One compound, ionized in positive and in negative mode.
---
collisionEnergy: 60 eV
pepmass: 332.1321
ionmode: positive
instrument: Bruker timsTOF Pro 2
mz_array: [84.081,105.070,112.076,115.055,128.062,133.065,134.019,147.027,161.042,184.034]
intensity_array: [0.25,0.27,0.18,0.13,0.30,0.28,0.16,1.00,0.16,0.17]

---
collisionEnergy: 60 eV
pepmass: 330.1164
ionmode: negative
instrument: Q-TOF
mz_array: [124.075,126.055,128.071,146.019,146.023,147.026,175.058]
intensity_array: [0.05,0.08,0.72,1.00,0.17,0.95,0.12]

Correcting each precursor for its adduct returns 331.1248 from 332.1321 as [M+H]+, 331.1237 from 330.1164 as [M-H]-.
Which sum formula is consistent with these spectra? C18H21NO3S. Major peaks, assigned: from the [M+H]+ precursor, 184.034 C12H8S+, 147.027 C9H7S+, 133.065 C9H9O+, 112.076 C6H10NO+, 84.081 C5H10N+. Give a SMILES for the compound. O=C(O)C1CCN(C(=O)CCCc2csc3ccccc23)CC1.
